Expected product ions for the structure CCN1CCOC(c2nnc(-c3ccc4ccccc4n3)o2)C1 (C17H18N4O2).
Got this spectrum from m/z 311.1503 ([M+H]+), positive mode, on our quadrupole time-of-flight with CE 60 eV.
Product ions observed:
s (over 30%)	84.0817 [C5H10N+]; 86.0972 [C5H12N+]; 100.0765 [C5H10NO+]; 114.0922 [C6H12NO+]; 128.0506 [C9H6N+]
m (5 to 30%)	72.0816 [C4H10N+]; 85.0532; 86.0606 [C4H8NO+]; 101.0391; 167.0739
w (up to 5%)	72.0454 [C3H6NO+]; 77.0392 [C6H5+]; 85.0403 [C3H5N2O+]; 97.0406 [C4H5N2O+]; 112.0767 [C6H10NO+]; 115.0548; 154.0524; 155.0605
